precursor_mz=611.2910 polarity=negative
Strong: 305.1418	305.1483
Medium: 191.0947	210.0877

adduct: [2M-H]-
formula: C15H19FN4O2
smiles: Cn1cc(CN(CCCC(=O)O)Cc2ccc(F)cc2)nn1
instrument: Bruker timsTOF Pro 2
collision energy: 40 eV
ccs: 241.9
